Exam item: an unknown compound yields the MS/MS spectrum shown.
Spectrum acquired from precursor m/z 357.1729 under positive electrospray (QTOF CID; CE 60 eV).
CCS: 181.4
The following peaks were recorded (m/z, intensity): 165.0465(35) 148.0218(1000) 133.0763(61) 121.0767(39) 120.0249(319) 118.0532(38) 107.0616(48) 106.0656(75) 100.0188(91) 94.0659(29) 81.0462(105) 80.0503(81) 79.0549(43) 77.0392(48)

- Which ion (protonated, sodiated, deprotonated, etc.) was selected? [M+H]+
- Which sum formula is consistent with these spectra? C19H21FN4O2
- SMILES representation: C(C)(C)n1cc(C2CN(C(=O)c3cccc(F)c3C#N)CC2CO)cn1
